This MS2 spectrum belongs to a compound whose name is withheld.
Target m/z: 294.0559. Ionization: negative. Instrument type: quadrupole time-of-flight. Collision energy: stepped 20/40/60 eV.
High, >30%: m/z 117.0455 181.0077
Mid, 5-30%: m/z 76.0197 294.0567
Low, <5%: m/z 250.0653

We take [M-H]-, so the intact neutral weighs 294.0559 + 1.0073 = 295.0632 Da.
Mass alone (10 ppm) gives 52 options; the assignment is C12H13N3O4S, error +1.7 ppm, RDBE 8.
Key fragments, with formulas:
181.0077 C7H5N2O2S-, loss of C5H7NO2
117.0455 C7H5N2-, loss of C5H7NO4S
76.0197 C5H2N-, loss of C7H10N2O4S
Structural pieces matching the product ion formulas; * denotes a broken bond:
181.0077 *S(=O)(=O)c1cnc(C)c(C#N)c1
117.0455 *c1cnc(C)c(C#N)c1
It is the C12H13N3O4S compound drawn as O=C(O)C1CCCN1S(=O)(=O)c1cnc(C)c(C#N)c1.
